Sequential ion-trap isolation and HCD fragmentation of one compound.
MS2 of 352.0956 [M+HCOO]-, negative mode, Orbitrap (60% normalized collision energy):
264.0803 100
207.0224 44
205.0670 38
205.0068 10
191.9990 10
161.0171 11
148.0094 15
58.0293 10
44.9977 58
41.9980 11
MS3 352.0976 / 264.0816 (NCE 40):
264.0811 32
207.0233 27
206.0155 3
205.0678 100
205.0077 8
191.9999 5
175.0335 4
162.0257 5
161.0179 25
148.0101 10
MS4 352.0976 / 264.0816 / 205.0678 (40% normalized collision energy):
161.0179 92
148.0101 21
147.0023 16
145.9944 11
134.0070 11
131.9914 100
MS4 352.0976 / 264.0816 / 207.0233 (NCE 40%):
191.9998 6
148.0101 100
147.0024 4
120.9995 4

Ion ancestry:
C15H18N3O5S-, minus C3H4O3 gives C12H14N3O2S-, minus C2H3O2 gives C10H11N3S-
C15H18N3O5S-, minus C3H4O3 gives C12H14N3O2S-, minus C3H7N gives C9H7N2O2S-
{"formula": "C14H17N3O3S", "smiles": "c1nc(NCCCNC(C)=O)c2ccsc2c1C(=O)OC"}
